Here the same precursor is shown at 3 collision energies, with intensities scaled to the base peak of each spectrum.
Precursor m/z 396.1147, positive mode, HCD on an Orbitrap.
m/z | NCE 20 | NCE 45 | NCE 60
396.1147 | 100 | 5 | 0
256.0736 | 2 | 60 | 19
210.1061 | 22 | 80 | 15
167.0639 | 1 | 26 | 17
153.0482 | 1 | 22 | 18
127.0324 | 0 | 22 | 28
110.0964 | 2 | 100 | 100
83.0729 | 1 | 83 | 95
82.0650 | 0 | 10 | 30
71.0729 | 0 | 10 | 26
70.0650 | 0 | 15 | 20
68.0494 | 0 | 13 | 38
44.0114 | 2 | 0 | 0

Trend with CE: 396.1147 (C18H23ClN3O3S+) dominant early, 110.0964 (C7H12N+) dominant late.
Adduct: [M+H]+
Formula: C18H22ClN3O3S
Smiles: COC(=O)c1ccc(OCCN2CCCC(c3nnc(C)s3)C2)c(Cl)c1
